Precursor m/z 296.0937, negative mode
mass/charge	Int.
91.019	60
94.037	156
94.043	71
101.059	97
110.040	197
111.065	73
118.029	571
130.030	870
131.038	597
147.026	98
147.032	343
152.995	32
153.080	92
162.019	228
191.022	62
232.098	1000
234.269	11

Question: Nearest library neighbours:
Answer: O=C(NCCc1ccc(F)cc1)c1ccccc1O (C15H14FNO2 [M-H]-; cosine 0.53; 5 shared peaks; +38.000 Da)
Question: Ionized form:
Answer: [M-H]-
Question: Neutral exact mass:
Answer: 297.1013
Question: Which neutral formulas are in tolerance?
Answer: C14H16FNO5 (-0.9 ppm), C17H15NO4 (+2.9 ppm), C12H13F2N5O2 (-9.3 ppm); 35 CHNOPSFCl formulas within 10 ppm
Question: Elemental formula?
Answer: C14H16FNO5
Question: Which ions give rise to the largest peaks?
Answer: 232.098 C13H14NO3-; 131.038 C8H5NO-; 130.030 C8H4NO-
Question: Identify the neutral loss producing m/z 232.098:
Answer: CHFO2
Question: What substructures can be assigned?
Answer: carboxylic acid, amide, benzene ring, aryl fluoride
Question: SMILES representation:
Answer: O=C(COC1CCOCC1)Nc1ccc(C(=O)O)cc1F
Question: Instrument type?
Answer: Bruker timsTOF Pro 2
Question: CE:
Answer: 40 eV
Question: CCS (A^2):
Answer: 201.7
